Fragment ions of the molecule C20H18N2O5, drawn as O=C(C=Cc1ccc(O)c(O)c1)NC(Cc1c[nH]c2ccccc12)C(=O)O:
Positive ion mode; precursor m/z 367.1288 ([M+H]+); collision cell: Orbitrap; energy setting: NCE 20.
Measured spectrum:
205.0970   174
188.0705   149
163.0387   999
159.0914   40
